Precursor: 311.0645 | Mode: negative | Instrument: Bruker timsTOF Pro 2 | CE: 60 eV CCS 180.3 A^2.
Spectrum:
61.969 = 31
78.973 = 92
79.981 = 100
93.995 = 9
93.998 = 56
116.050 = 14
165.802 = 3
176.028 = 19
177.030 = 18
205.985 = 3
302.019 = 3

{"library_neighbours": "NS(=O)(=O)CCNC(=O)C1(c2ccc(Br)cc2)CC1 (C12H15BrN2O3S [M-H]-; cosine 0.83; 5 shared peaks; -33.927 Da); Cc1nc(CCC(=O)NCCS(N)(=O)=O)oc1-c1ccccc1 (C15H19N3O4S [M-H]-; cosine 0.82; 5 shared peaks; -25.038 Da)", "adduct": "[M-H]-", "neutral_mass": "312.0715", "formula": "C12H16N4O2S2", "smiles": "NS(=O)(=O)CCNc1ncnc2sc3c(c12)CCCC3"}
